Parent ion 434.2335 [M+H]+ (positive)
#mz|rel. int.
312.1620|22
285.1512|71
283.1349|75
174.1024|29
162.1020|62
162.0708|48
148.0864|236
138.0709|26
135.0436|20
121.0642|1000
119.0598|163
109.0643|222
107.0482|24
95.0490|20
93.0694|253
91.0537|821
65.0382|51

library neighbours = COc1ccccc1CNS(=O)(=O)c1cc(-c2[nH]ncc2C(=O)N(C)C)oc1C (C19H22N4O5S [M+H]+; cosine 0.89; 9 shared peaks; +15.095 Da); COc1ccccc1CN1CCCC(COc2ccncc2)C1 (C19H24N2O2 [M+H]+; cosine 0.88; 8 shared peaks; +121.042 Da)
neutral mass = 433.2278
formula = C25H28FN5O
name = 1-(2-FLUOROPHENYL)-4-{6-[(2-METHOXYPHENYL)METHYL]-5H,6H,7H,8H-PYRIDO[4,3-D]PYRIMIDIN-2-YL}PIPERAZINE
smiles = COc1ccccc1CN1CCc2nc(N3CCN(c4ccccc4F)CC3)ncc2C1
instrument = Orbitrap ID-X
collision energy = NCE 60%
